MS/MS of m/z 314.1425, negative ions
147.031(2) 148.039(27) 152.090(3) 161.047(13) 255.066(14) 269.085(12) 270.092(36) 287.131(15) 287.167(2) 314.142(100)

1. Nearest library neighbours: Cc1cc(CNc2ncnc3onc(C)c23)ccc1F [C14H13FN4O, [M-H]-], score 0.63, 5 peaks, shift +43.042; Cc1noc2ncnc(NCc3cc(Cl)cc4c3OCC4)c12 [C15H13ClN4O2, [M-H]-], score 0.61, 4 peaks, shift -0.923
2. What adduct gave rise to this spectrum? [M-H]-
3. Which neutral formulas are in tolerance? C16H18FN5O (+0.8 ppm), C13H19F2N5O2 (-2.9 ppm), C8H25N7O2S2 (-4.2 ppm), C13H24F3NO2S (+5.7 ppm), C10H23ClFN5O3 (+7.7 ppm); 33 CHNOPSFCl formulas within 10 ppm
4. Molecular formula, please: C16H18FN5O
5. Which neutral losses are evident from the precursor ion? C2H7N (dimethylamine or ethylamine) to 269.085
6. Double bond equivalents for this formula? 10
7. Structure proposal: Cc1noc2ncnc(NCc3ccc(F)c(CN(C)C)c3)c12
8. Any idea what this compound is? N-({3-[(dimethylamino)methyl]-4-fluorophenyl}methyl)-3-methyl-[1,2]oxazolo[5,4-d]pyrimidin-4-amine
9. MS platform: Bruker timsTOF Pro 2
10. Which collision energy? 20/40/60 eV combined
11. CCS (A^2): 183.9
